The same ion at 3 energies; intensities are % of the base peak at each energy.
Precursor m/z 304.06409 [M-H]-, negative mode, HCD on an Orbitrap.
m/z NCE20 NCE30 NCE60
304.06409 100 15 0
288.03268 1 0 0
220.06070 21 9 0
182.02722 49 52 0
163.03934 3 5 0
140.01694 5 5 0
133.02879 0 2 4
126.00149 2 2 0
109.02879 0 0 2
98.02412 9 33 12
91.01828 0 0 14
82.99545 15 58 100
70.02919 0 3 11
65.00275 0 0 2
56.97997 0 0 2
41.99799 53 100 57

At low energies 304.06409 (C15H14NO4S-) dominates the spectrum; 82.99545 (C4H3S-) does so at high energies.
fragments	220.06070 C11H10NO4-; 182.02722 C8H8NO2S-; 98.02412 C4H4NO2-; 91.01828 C6H3O-; 82.99545 C4H3S-; 70.02919 C3H4NO-; 41.99799 CNO-
formula	C15H15NO4S
smiles	CC(O)(CNC(=O)c1cccs1)c1ccc2c(c1)OCO2
